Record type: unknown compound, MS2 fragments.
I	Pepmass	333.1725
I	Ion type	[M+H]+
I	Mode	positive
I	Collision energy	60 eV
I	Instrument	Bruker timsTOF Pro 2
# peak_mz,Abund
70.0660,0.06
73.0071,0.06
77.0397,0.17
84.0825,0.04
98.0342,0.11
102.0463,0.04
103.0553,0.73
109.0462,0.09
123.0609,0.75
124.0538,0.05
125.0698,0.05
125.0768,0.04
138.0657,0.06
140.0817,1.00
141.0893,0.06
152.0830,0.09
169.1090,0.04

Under [M+H]+, neutral M equals 333.1725 - 1.0073 = 332.1652 Da.
Taking C17H21FN4O2 from the 41 candidates at 10 ppm (+1.1 ppm error, RDBE 9).
Can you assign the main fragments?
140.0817 C6H10N3O+, loss of C11H12FNO
138.0657 C6H8N3O+, loss of C11H14FNO
125.0698 C6H9N2O+, loss of C11H13FN2O
123.0609 C8H8F+, loss of C9H14N4O2
109.0462 C7H6F+, loss of C10H16N4O2; fluorobenzyl
98.0342 C3H4N3O+, loss of C14H18FNO
84.0825 C5H10N+, loss of C12H12FN3O2; tetrahydropyridinium (piperidine type)
73.0071 C6H+, loss of C11H21FN4O2
70.0660 C4H8N+, loss of C13H14FN3O2
Observed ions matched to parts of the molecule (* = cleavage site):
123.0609 *C(C)c1ccc(F)cc1
109.0462 *C(*)c1ccc(F)cc1
98.0342 *C(*)c1nc(=O)[nH][nH]1
84.0825 *C1CCCN(*)C1
This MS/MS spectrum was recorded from CC(CC(=O)N1CCCC(c2nc(=O)[nH][nH]2)C1)c1ccc(F)cc1, which has the formula C17H21FN4O2.
